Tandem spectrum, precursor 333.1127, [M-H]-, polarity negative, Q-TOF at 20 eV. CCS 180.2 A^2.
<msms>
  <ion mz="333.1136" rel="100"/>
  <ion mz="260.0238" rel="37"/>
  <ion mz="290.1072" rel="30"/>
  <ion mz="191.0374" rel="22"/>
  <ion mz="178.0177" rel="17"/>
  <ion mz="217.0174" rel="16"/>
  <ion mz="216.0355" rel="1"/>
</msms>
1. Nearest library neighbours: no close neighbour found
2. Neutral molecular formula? C16H19ClN4O2
3. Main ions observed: 260.0238 C12H7ClN3O2-, 217.0174 C11H6ClN2O-, 178.0177 C8H5ClN3-
4. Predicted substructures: amide, pyridine, aryl chloride
5. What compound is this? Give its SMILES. CCN(CC)C(=O)CCC(=O)Nc1ccc2cc(Cl)cnc2n1
